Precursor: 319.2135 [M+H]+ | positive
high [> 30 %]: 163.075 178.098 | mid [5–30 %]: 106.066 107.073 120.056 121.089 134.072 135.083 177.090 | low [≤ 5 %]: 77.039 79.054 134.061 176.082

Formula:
C17H26N4O2
Report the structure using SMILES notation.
CCC(C)(CC)NC(=O)COc1nn(C)c2nc(C)cc(C)c12
Instrument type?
Bruker timsTOF Pro 2
CE:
60 eV
Collision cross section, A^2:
183.9
